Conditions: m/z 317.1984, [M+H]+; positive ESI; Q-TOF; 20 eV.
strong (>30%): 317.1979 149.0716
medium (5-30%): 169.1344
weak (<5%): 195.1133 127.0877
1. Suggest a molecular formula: C17H24N4O2
2. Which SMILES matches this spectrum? Cc1ccc(NC(=O)N2CCCN(C(=O)C3CC3)CC2)c(C)n1
